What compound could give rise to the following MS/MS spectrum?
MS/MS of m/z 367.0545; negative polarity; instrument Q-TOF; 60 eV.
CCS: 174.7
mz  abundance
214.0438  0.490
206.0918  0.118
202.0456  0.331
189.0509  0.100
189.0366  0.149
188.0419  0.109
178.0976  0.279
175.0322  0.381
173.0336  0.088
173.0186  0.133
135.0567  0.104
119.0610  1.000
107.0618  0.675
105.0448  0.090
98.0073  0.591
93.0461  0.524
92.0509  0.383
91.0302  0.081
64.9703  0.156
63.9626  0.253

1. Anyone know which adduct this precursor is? [M-H]-
2. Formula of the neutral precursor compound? C14H16N4O4S2
3. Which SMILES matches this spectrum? S(=O)(=O)(c1csc(C)n1)N1CCN(c2cccc(C(=O)O)n2)CC1
